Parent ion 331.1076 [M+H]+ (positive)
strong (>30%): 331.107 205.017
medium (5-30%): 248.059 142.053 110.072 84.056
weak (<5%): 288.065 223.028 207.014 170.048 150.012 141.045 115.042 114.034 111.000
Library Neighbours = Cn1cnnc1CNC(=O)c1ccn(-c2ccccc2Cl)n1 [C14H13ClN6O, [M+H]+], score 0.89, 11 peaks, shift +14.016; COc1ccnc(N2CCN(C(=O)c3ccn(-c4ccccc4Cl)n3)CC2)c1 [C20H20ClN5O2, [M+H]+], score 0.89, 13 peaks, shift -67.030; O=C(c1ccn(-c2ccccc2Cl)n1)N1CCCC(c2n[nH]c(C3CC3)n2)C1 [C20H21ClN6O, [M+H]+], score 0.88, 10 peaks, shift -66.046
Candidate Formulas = C14H28Cl2S2 (-1.9 ppm), C15H15ClN6O (+2.2 ppm), C14H25Cl2FOS (+4.9 ppm); 78 CHNOPSFCl formulas within 10 ppm
Formula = C15H15ClN6O
Smiles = c1(Cl)ccccc1-n1ccc(C(=O)NC(C)c2nncn2C)n1
Instrument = Bruker timsTOF Pro 2
Collision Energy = 20/40/60 eV combined
Ccs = 181.6
